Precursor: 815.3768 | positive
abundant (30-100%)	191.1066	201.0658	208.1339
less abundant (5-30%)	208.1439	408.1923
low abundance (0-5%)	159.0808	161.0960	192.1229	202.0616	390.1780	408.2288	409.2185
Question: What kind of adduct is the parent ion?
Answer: [2M+H]+
Question: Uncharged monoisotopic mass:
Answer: 407.1845
Question: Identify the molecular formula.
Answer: C23H25N3O4
Question: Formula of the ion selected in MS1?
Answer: C46H51N6O8+
Question: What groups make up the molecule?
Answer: amide; methoxy; benzene ring; pyrrolidine; pyrimidine
Question: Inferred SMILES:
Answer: COc1ccc(C2CCCN2C(=O)CCc2nc(=O)c3ccccc3[nH]2)cc1OC
Question: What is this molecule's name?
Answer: 2-{3-[2-(3,4-dimethoxyphenyl)pyrrolidin-1-yl]-3-oxopropyl}-3,4-dihydroquinazolin-4-one
Question: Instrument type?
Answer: Bruker timsTOF Pro 2
Question: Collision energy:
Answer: 60 eV
Question: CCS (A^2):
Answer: 270.6
